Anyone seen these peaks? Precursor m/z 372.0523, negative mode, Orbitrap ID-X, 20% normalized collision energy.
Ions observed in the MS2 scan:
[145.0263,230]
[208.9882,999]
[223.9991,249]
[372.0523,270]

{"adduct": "[M-H]-", "candidate_formulas": "C16H14F3NO4S (0.0 ppm), C14H16F5NOS2 (+0.6 ppm), C11H17F6NO2S2 (-2.4 ppm), C9H17ClF4N3O4P (+3.9 ppm); 73 CHNOPSFCl formulas within 5 ppm", "formula": "C16H14F3NO4S", "smiles": "O=C(O)C(Cc1ccccc1)NS(=O)(=O)c1ccccc1C(F)(F)F"}
